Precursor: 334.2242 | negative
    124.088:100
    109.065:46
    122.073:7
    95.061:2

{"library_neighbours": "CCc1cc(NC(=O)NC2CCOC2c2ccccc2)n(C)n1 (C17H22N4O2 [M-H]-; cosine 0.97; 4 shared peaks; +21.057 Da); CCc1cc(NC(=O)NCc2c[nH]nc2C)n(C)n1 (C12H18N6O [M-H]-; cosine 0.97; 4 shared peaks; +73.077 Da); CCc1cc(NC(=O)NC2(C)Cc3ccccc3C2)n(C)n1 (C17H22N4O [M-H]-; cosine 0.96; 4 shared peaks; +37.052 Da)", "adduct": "[M-H]-", "candidate_formulas": "C12H30ClN9 (+0.6 ppm), C17H29N5O2 (-1.9 ppm), C14H30FN5O3 (-5.3 ppm), C15H34N3O3P (-6.9 ppm); 10 CHNOPSFCl formulas within 10 ppm", "formula": "C17H29N5O2", "groups": "tertiary amine, urea, piperidine, pyrazole", "smiles": "CCc1cc(NC(=O)NC2CCN(CC3CCOC3)CC2)n(C)n1", "instrument": "Bruker timsTOF Pro 2", "collision_energy": "40 eV", "ccs": "200.4"}
